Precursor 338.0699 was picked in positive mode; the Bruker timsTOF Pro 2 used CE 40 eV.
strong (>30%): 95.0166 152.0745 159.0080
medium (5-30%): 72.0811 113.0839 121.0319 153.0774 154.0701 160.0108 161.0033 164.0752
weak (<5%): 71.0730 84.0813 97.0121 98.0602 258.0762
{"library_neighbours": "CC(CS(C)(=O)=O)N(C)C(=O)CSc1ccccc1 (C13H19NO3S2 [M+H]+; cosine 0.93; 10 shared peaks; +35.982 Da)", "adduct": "[M+H]+", "candidate_formulas": "C13H17F2NO3S2 (+2.5 ppm), C16H16FNO2S2 (+5.9 ppm), C12H12F4N3O2P (+6.8 ppm), C11H19Cl2F2NO4 (-9.8 ppm); 95 CHNOPSFCl formulas within 10 ppm", "formula": "C13H17F2NO3S2", "groups": "amide; sulfone; thioether; benzene ring; aryl fluoride", "smiles": "CC(CS(C)(=O)=O)N(C)C(=O)CSc1ccc(F)c(F)c1"}
